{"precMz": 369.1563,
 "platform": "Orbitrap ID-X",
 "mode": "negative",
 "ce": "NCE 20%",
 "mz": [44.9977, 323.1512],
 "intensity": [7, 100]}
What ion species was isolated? [M+HCOO]-
Possible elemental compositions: C13H21ClN8 (+1.0 ppm), C14H25FO7 (-1.0 ppm), C18H20N4O2 (-1.6 ppm), C17H24O6 (+2.5 ppm), C15H26F2O3S (+3.2 ppm); 18 CHNOPSFCl formulas within 5 ppm
Empirical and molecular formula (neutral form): C18H20N4O2
Exercise: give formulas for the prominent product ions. 323.1512 C18H19N4O2-
Neutral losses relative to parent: CH2O2 (formic acid from the adduct) to 323.1512
Putative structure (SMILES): CC(=O)Nc1cccc2c1ccn2CC(=O)NCCn1cccc1
